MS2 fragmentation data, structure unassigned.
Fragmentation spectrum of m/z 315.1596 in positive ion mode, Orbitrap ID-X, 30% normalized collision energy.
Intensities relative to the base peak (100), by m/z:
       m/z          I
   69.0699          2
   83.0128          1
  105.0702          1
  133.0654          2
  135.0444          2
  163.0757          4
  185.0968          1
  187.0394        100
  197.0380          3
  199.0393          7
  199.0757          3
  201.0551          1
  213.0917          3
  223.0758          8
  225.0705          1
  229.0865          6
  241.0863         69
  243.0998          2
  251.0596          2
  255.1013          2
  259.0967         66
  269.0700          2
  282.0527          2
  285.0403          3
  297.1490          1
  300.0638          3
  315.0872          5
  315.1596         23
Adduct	[M+H]+
Neutral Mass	314.1518
Neutral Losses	C4H8 (butene) to 259.0967
Formula	C19H22O4
Rdbe	9
Class	Phenylpropanoids and polyketides > Coumarins and derivatives > Furanocoumarins
Name	2-(2-hydroxypropan-2-yl)-9-(3-methylbut-2-enyl)-2,3-dihydrofuro[3,2-g]chromen-7-one
Smiles	CC(C)=CCc1c2c(cc3ccc(=O)oc13)CC(C(C)(C)O)O2
